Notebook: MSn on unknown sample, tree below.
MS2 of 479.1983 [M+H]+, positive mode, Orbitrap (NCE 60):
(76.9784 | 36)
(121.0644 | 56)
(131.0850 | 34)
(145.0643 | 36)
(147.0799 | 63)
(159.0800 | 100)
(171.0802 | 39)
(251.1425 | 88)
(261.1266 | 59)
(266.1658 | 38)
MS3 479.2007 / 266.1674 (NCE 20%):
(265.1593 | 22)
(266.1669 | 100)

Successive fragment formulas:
C26H33ClFO5+, minus C10H10ClO3 gives C16H23FO2+
What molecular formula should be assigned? C26H32ClFO5
What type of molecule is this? Steroids and steroid derivatives / Pregnane steroids
Structure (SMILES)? CCCC(=O)OC1(C(=O)CCl)C(C)CC2C3CCC4=CC(=O)C=CC4(C)C3(F)C(=O)CC21C
Annotated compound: clobetasone butyrate
